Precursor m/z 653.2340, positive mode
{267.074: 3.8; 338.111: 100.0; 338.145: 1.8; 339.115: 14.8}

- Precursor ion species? [2M+Na]+
- Neutral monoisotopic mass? 315.1219
- Formula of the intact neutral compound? C16H17N3O4
- Fragmentation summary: 338.111 C16H17N3NaO4+, 267.074 C13H12N2NaO3+
- Substructures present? amide, benzene ring
- Please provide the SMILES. NC(=O)CCn1nc(-c2ccc3c(c2)OCCCO3)ccc1=O
- MS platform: Bruker timsTOF Pro 2
- Energy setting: 60 eV
- CCS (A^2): 279.0
